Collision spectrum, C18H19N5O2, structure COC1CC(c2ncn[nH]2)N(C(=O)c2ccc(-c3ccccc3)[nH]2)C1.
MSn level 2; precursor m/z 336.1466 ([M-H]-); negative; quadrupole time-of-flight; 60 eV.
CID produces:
[167.0941, 0.474] | [142.0665, 0.251] | [135.0677, 0.905] | [133.0521, 0.406] | [118.0411, 0.177] | [109.0516, 0.088] | [108.0563, 1.000] | [93.0201, 0.486]
Collision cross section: 180.9
